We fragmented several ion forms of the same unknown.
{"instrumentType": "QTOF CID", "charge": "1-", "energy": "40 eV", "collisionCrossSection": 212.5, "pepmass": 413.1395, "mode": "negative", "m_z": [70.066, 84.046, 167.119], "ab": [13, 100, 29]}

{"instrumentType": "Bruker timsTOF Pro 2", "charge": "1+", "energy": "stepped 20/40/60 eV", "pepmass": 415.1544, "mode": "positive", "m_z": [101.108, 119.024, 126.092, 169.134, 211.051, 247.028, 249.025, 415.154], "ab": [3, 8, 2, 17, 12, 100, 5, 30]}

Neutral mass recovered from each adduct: 414.1468 from 413.1395 as [M-H]-; 414.1471 from 415.1544 as [M+H]+.
Candidate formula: C21H23ClN4O3
Identify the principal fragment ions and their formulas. from the [M-H]- precursor, 167.119 C9H15N2O-, 84.046 C4H6NO-, 70.066 C4H8N-
Which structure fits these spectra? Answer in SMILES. O=C(Nc1ccnc(Oc2ccccc2Cl)c1)N1CCCN(C(=O)C2CC2)CC1
